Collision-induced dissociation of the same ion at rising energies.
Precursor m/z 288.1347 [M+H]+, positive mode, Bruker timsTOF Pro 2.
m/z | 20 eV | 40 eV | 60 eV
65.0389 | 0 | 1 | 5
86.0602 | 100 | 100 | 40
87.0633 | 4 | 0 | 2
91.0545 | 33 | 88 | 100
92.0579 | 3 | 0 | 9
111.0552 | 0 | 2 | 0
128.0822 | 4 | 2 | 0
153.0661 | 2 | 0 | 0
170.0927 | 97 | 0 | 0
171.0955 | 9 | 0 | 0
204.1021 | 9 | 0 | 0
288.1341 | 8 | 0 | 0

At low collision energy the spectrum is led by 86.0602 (C4H8NO+); at high energy, 91.0545 (C7H7+) takes over.
fragments: 170.0927 C7H12N3O2+, 91.0545 C7H7+, 86.0602 C4H8NO+
formula: C15H17N3O3
smiles: Cc1nc(C2COCCN2C(=O)Cc2ccccc2)no1
